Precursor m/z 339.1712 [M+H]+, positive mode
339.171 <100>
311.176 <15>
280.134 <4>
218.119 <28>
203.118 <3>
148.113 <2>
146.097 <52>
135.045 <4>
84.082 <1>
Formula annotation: C20H22N2O3. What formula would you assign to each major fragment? 311.176 C19H23N2O2+, 280.134 C18H18NO2+, 218.119 C13H16NO2+, 146.097 C10H12N+, 135.045 C8H7O2+. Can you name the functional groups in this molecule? carboxylic acid; lactam; tertiary amine; benzene ring. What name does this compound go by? 4-{[methyl(2-oxo-1-phenylpiperidin-3-yl)amino]methyl}benzoic acid. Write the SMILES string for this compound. CN(Cc1ccc(C(=O)O)cc1)C1CCCN(c2ccccc2)C1=O. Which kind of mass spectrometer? Bruker timsTOF Pro 2. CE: 20 eV. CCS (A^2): 185.6.
